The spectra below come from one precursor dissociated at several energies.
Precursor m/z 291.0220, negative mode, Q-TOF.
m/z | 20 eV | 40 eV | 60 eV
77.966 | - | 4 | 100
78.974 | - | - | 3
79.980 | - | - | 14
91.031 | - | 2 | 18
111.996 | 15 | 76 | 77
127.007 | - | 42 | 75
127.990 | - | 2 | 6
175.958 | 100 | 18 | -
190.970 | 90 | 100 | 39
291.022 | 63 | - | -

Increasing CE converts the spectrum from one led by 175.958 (C5H3ClNO2S-) to one led by 77.966 (NO2S-).
1. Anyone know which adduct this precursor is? [M-H]-
2. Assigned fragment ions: 190.970 C5H4ClN2O2S-, 175.958 C5H3ClNO2S-, 111.996 C5H3ClN-, 79.980 H2NO2S-, 77.966 NO2S-
3. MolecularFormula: C10H13ClN2O4S
4. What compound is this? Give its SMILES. n1cc(Cl)cc(S(=O)(=O)NC(CCC)C(=O)O)c1
